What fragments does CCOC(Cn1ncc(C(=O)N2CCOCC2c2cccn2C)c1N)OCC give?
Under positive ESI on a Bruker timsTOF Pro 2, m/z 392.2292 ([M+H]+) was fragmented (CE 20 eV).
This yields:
# mz	RelativeIntensity	annotation
392.230	0.02	C19H30N5O4+
269.161	0.02	C12H21N4O3+
265.131	0.11	C12H17N4O3+
226.119	0.06	C10H16N3O3+
223.119	0.06	C10H15N4O2+
180.078	1.00	C8H10N3O2+
Collision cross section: 195.5
